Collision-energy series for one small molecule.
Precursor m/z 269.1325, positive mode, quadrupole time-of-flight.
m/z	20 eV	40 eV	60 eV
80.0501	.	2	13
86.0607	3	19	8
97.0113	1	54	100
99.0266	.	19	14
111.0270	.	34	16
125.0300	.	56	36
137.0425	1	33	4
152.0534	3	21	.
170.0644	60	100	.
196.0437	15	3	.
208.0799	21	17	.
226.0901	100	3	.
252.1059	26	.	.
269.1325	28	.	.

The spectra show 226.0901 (C11H16NO2S+) as the strongest signal at low energy, with 97.0113 (C5H5S+) taking its place at high energy.
Adduct	[M+H]+
Fragments	252.1059 C13H18NO2S+, 226.0901 C11H16NO2S+, 208.0799 C11H14NOS+, 196.0437 C9H10NO2S+, 170.0644 C8H12NOS+, 152.0534 C8H10NS+, 137.0425 C8H9S+, 125.0300 C6H7NS+
Formula	C13H20N2O2S
Smiles	CC(N)C(C)C(=O)N1CCOC(c2cccs2)C1
